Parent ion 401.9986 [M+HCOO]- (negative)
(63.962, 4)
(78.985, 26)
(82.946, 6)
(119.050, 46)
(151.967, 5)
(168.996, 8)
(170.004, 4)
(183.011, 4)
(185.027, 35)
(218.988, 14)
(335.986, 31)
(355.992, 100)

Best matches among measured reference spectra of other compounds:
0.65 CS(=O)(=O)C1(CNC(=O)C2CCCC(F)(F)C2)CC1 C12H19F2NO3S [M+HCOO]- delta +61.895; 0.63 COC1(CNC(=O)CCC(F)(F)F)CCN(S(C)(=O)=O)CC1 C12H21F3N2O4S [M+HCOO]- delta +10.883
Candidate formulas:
C12H14Cl2FNO4S (-0.2 ppm), C11H14ClFNO5PS (+0.3 ppm), C13H15Cl2F2NS2 (+3.6 ppm); 71 CHNOPSFCl formulas within 5 ppm
Formula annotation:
C12H14Cl2FNO4S
Major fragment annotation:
355.992 C12H13Cl2FNO4S-, 185.027 C8H9O3S-, 183.011 C8H7O3S-, 168.996 C7H5O3S-, 151.967 C4H4Cl2NO-, 82.946 CHCl2-, 78.985 CH3O2S-, 63.962 O2S-
Elucidated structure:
c1cc(C(O)C(CF)NC(=O)C(Cl)Cl)ccc1S(C)(=O)=O
Compound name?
Florfenicol
Which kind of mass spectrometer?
Orbitrap ID-X, MSn scans merged into one pseudo-MS2
Which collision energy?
stepped or merged NCE 15/20/40/60
